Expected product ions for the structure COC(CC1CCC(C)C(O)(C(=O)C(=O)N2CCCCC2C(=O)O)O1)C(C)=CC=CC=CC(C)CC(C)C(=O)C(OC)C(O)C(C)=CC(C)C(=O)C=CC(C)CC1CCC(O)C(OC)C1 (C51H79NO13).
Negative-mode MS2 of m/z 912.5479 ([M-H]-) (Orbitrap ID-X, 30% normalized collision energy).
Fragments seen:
97.0653[0.30] [C6H9O-],
101.0602[0.74] [C5H9O2-],
147.1173[0.36],
167.0582[0.42] [C8H9NO3-],
168.0659[0.49] [C8H10NO3-],
229.1590[0.20],
261.1850[0.29],
321.2054[1.00] [C19H29O4-]
